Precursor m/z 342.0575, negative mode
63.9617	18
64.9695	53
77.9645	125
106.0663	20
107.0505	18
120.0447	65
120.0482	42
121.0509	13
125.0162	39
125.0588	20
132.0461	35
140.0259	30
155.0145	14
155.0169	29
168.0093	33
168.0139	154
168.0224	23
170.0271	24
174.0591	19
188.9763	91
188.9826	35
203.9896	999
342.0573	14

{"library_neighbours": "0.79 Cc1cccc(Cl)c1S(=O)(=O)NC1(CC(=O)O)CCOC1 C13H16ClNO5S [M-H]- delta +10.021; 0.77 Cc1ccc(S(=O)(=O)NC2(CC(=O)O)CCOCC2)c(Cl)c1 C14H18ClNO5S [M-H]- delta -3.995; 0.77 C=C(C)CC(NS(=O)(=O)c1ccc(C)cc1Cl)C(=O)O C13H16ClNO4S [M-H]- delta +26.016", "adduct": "[M-H]-", "neutral_mass": "343.0645", "candidate_formulas": "C8H17F4N3O3S2 (+0.1 ppm), C15H18ClNO4S (+0.8 ppm), C10H10FN7O6 (-8.4 ppm), C10H16Cl2FN5O3 (+9.8 ppm); 100 CHNOPSFCl formulas within 10 ppm", "formula": "C15H18ClNO4S", "groups": "carboxylic acid; sulfonamide; benzene ring; piperidine; aryl chloride", "smiles": "Cc1cccc(Cl)c1S(=O)(=O)N1CCC2(CC1)CC2C(=O)O", "instrument": "Bruker timsTOF Pro 2", "collision_energy": "40 eV", "ccs": "178.6"}
